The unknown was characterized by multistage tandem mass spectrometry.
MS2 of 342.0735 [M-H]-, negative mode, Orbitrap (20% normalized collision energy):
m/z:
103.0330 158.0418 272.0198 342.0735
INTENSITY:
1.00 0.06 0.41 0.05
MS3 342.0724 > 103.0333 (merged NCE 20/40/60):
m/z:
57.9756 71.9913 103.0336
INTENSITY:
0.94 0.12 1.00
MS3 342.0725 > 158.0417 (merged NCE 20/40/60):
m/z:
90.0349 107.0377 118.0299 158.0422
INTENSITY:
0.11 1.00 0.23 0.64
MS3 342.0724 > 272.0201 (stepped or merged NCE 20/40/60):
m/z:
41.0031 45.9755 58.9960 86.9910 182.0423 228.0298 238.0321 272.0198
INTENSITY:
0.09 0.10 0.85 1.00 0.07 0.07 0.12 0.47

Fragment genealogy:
C14H14F2N3O3S- -(C11H7F2NO3)-> C3H7N2S-
C14H14F2N3O3S- -(C7H8N2O2S)-> C7H6F2NO-
C14H14F2N3O3S- -(C3H6N2)-> C11H8F2NO3S-
formula: C14H15F2N3O3S
smiles: CN=C1SC(CC(=O)Nc2ccc(OC(F)F)cc2)C(=O)N1C
